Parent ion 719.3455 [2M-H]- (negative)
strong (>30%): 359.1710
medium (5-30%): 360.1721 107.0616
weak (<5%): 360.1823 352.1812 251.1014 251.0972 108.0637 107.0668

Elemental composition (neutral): C19H22F2N4O
RDB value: 10
What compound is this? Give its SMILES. O=C(NC1CCN(Cc2ccc(F)c(F)c2)CC1)c1cc(C2CC2)[nH]n1
MS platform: Bruker timsTOF Pro 2
Energy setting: 60 eV
CCS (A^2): 267.0
